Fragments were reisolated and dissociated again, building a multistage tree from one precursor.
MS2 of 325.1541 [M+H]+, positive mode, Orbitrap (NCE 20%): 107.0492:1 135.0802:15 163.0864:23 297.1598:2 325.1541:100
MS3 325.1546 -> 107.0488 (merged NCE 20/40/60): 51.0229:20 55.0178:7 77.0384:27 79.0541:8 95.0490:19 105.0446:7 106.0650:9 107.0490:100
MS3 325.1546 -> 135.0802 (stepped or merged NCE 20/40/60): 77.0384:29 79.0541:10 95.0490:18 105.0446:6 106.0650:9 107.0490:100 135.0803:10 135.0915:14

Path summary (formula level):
C19H21N2O3+ -(C12H14N2O2)-> C7H7O+
C19H21N2O3+ -(C10H10N2O2)-> C9H11O+
{"formula": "C19H20N2O3", "smiles": "CCOc1ccc(CC(=O)Nc2ccc3c(c2)CC(=O)N3C)cc1"}
